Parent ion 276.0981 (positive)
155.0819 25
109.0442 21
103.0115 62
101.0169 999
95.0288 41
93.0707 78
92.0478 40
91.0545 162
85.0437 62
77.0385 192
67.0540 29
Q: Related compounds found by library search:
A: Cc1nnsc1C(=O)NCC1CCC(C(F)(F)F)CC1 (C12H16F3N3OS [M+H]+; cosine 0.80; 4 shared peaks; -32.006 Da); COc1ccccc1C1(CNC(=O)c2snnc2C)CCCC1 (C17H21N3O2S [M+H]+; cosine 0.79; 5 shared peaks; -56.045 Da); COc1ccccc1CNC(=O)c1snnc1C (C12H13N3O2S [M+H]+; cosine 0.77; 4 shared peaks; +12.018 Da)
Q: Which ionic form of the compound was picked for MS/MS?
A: [M+H]+
Q: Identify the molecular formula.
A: C11H15F2N3OS
Q: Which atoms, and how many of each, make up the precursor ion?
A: C11H16F2N3OS+
Q: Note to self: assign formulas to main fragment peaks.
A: 101.0169 C3H5N2S+; 92.0478 C6H6N+; 91.0545 C7H7+; 85.0437 C5H6F+; 77.0385 C6H5+
Q: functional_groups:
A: amide
Q: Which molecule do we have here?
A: N-[(4,4-difluorocyclohexyl)methyl]-4-methyl-1,2,3-thiadiazole-5-carboxamide
Q: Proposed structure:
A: Cc1nnsc1C(=O)NCC1CCC(F)(F)CC1
Q: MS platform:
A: Bruker timsTOF Pro 2
Q: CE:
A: 60 eV
Q: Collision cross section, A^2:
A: 165.7
